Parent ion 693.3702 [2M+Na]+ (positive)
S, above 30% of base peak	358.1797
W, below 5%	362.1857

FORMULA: C19H26FNO3
RDBE: 7
INSTRUMENT: Bruker timsTOF Pro 2
COLLISION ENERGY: 60 eV
CCS: 250.6
